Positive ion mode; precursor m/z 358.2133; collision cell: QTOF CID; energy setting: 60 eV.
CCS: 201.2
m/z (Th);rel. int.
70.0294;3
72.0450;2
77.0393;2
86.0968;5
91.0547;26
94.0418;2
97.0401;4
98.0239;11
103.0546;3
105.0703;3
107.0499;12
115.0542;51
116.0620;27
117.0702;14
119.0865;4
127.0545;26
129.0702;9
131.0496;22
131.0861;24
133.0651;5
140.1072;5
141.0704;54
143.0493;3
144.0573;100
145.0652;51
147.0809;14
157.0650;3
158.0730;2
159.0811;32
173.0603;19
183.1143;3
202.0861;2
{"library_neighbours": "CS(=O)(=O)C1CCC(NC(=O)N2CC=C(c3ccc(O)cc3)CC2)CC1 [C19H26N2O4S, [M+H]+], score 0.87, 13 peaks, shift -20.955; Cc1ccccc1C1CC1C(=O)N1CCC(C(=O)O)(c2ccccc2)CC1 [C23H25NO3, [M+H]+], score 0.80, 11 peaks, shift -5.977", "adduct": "[M+H]+", "formula": "C20H27N3O3", "smiles": "Oc1ccc(C2=CCN(C(=O)NCCC(=O)NC3CCCC3)CC2)cc1"}
